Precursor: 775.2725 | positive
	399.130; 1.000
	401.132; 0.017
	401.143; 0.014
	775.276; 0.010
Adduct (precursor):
[2M+Na]+
Give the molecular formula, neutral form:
C17H20F4N2O3
Q: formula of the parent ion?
C34H40F8N4NaO6+
Total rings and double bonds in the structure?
7
Instrument:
Bruker timsTOF Pro 2
Collision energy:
20 eV
CCS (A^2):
253.0
